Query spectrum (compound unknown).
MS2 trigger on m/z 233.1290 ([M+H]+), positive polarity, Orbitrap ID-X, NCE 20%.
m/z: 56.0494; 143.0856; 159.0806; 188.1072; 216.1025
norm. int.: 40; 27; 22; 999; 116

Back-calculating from [M+H]+, 233.1290 - 1.0073 yields a neutral mass of 232.1217 Da.
How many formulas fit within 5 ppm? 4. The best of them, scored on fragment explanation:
C6H16N8S -0.6 ppm, 13%
C13H16N2O2 +2.4 ppm, 100%
C10H17FN2O3 -2.6 ppm, 13%
C11H21O3P -4.8 ppm, 0%
The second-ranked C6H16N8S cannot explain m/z 188.1072, whereas C13H16N2O2 assigns it as C12H14NO+.
Selected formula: C13H16N2O2 (error +2.4 ppm, RDBE 7).
Assign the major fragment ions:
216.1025 C13H14NO2+, loss of ammonia (H3N)
188.1072 C12H14NO+, loss of formamide (or NH3 + CO) (CH3NO)
56.0494 C3H6N+, loss of C10H11NO2
The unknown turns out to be E1R; its formula is C13H16N2O2 and its SMILES is CC1C(c2ccccc2)CC(=O)N1CC(N)=O.
